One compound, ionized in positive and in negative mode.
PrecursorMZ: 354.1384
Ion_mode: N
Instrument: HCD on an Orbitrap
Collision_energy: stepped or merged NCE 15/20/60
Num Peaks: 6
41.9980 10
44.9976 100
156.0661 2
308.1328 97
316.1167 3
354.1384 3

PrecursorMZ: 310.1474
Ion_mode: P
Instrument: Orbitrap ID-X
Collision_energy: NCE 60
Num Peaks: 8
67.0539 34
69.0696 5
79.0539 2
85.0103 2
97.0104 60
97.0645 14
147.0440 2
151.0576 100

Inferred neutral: 309.1402 from 354.1384 as [M+HCOO]-; 309.1401 from 310.1474 as [M+H]+
{"formula": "C16H23NO3S", "fragments": "from the [M+H]+ precursor, 151.0576 C9H11S+, 97.0645 C6H9O+, 97.0104 C5H5S+, 69.0696 C5H9+, 67.0539 C5H7+", "smiles": "C1COCCC1(O)CNC(=O)C1(c2cccs2)CCCC1"}
